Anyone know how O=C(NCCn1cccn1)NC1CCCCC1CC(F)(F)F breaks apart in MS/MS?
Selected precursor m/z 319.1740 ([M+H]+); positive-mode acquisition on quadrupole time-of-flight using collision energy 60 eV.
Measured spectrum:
[138.067,46%];[123.043,14%];[103.036,8%];[97.045,8%];[95.061,100%];[87.056,69%];[81.071,11%];[79.055,7%];[70.029,22%];[69.045,30%];[68.050,8%]
